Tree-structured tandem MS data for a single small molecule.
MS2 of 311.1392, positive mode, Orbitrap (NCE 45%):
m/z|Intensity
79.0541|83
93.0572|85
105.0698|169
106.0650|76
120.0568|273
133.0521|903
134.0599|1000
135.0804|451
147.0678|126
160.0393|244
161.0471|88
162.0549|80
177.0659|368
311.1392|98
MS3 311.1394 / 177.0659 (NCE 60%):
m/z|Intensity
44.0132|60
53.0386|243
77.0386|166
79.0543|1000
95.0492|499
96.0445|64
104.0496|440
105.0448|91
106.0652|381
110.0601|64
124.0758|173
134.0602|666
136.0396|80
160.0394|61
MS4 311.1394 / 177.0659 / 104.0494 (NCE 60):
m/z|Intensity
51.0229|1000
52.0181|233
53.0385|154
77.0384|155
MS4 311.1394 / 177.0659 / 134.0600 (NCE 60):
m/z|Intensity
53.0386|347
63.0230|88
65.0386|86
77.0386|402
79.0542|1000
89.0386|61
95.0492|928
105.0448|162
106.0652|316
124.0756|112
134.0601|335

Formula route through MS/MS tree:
C18H19N2O3+, minus C9H10O gives C9H9N2O2+, minus C2H3NO2 gives C7H6N+
C18H19N2O3+, minus C9H10O gives C9H9N2O2+, minus CHNO gives C8H8NO+
Q: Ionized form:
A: [M+H]+
Q: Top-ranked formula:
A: C18H18N2O3
Q: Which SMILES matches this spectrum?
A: c1cc(CCNC(=O)c2cc3nc(C)ccc3o2)ccc1OC
